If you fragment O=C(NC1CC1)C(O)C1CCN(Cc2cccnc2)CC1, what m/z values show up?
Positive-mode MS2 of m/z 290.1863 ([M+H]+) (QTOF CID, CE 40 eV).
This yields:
65.039:3 80.049:3 82.066:59 84.081:6 92.050:77 94.066:100 112.076:19 173.108:2 197.129:9 205.134:14
Collision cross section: 166.6
